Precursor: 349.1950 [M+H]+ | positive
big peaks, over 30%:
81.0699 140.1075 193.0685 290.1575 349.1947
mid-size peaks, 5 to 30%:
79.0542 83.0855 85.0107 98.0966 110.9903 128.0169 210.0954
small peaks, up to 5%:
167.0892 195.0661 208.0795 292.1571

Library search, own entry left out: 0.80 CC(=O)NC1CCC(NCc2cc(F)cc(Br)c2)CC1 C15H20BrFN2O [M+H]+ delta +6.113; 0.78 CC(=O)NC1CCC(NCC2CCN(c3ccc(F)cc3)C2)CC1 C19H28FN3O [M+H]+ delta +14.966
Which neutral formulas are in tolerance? C19H28N2O2S (+1.6 ppm), C16H30Cl2N4 (+8.5 ppm), C16H24N6O3 (-9.4 ppm); 43 CHNOPSFCl formulas within 10 ppm
Top-ranked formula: C19H28N2O2S
Peak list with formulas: 290.1575 C17H24NOS+, 193.0685 C11H13OS+, 140.1075 C8H14NO+
Key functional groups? amide, thiophene
Canonical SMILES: C1CCCCC1c1cc(C(=O)NC2CCC(NC(C)=O)CC2)cs1
Instrument: Bruker timsTOF Pro 2
CE: 20/40/60 eV combined
CCS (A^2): 199.1
